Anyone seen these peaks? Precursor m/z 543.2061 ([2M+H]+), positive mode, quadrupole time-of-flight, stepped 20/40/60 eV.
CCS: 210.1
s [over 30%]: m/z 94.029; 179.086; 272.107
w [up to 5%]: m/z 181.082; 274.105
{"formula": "C11H17N3O3S", "precursor_ion": "C22H35N6O6S2+", "groups": "amide; sulfonamide", "smiles": "CS(=O)(=O)N1CCCN(C(=O)c2cc[nH]c2)CC1"}
